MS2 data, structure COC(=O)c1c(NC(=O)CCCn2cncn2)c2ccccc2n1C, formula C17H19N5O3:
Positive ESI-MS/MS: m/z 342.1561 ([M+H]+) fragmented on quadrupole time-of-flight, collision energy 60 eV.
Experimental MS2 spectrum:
**+++ >30%** 143.062 157.077 185.072
**++ 5-30%** 110.072 116.051 130.066 131.073 142.054 145.077 156.069 169.078 199.051
